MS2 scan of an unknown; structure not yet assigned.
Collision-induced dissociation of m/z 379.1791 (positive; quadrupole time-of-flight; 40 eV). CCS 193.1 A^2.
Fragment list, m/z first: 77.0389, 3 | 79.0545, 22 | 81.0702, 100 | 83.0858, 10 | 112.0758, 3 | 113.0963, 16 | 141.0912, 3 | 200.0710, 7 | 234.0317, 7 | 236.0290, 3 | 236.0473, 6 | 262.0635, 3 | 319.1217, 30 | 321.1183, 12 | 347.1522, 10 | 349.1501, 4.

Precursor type [M+H]+; M(neutral) = 379.1791 - 1.0073 = 378.1718 Da.
Taking C20H27ClN2O3 from the 83 candidates at 10 ppm (+2.1 ppm error, RDBE 8).
Peak-by-peak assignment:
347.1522 C19H24ClN2O2+, loss of methanol (CH4O)
319.1217 C17H20ClN2O2+, loss of C3H8O
236.0473 C12H11ClNO2+, loss of C8H17NO
234.0317 C12H9ClNO2+, loss of C8H19NO
200.0710 C12H10NO2+, loss of C8H18ClNO
113.0963 C7H13O+, loss of C13H15ClN2O2
83.0858 C6H11+, loss of C14H17ClN2O3
81.0702 C6H9+, loss of C14H19ClN2O3
79.0545 C6H7+, loss of C14H21ClN2O3
Which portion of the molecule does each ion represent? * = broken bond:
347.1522 *CCC1(C(=O)Nc2cc(C(=O)N3CCCCC3)ccc2Cl)CCC1
319.1217 *C1(C(=O)Nc2cc(C(=O)N3CCCCC3)ccc2Cl)CCC1
236.0473 *C(=O)c1ccc(Cl)c(NC(=O)C2(*)CCC2)c1
234.0317 *C(=O)c1ccc(Cl)c(NC(=O)C2(*)CCC2)c1
Match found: C20H27ClN2O3 / COCCC1(C(=O)Nc2cc(C(=O)N3CCCCC3)ccc2Cl)CCC1
